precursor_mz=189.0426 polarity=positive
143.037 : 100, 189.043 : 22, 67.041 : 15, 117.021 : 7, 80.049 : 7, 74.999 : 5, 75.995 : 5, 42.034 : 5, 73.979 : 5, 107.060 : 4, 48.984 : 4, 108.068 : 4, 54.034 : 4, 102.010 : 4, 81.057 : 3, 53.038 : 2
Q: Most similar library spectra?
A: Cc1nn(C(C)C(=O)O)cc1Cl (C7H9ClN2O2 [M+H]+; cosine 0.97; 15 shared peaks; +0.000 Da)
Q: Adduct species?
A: [M+H]+
Q: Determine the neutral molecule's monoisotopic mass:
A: 188.0353
Q: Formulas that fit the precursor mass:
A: C7H9ClN2O2 (+0.4 ppm), C6H9N2O3P (+1.3 ppm), C5H5FN4O3 (+4.0 ppm)
Q: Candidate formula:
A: C7H9ClN2O2
Q: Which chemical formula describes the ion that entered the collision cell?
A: C7H10ClN2O2+
Q: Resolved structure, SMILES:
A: Cc1c(Cl)cnn1C(C)C(=O)O
Q: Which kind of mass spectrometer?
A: Orbitrap ID-X, MSn scans merged into one pseudo-MS2
Q: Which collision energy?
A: stepped or merged NCE 20/30/40/60
